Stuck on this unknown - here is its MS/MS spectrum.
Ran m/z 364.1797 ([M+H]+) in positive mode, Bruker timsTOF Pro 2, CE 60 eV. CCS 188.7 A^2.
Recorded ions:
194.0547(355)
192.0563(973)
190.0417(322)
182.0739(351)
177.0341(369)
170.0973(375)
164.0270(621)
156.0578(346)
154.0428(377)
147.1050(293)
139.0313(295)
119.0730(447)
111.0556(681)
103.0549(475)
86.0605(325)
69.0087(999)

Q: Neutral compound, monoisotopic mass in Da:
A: 363.1714
Q: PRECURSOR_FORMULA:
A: C19H27ClN3O2+
Q: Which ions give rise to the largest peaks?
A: 182.0739 C10H13ClN+; 170.0973 C12H12N+; 164.0270 C9H7ClN+; 154.0428 C8H9ClN+; 119.0730 C8H9N+; 111.0556 C5H7N2O+; 103.0549 C8H7+; 69.0087 C2HN2O+
Q: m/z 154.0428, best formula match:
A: C8H9ClN+
Q: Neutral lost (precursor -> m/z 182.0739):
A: C9H14N2O2
Q: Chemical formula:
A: C19H26ClN3O2
Q: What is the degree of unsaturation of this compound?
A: 8
Q: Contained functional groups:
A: amide; benzene ring; aryl chloride
Q: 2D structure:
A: CCc1ccc(Cl)c(CC)c1NC(=O)CCCc1nc(C(C)C)no1
